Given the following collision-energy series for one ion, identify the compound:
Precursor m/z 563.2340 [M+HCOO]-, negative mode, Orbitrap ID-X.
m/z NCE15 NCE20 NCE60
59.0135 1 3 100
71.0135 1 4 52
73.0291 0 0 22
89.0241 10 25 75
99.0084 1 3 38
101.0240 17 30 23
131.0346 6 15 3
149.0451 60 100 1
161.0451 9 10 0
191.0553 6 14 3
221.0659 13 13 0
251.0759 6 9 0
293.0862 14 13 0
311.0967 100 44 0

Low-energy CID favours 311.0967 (C11H19O10-), whereas high-energy CID favours 59.0135 (C2H3O2-).
Which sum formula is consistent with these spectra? C24H38O12. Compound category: Terpene glycosides. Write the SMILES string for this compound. OC1CC(C)(C)C(=C=CC(C)=O)C(C)(OC2OC(COC3OCC(O)(CO)C3O)C(O)C(O)C2O)C1.
